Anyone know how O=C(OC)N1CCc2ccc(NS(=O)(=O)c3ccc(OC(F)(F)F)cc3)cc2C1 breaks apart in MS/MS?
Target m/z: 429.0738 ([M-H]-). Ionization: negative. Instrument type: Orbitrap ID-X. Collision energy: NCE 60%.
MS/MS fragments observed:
• 68.995 | 3
• 84.990 | 100
• 204.089 | 12
• 205.097 | 63
• 224.983 | 3
• 296.115 | 11
• 342.041 | 3
• 429.072 | 8
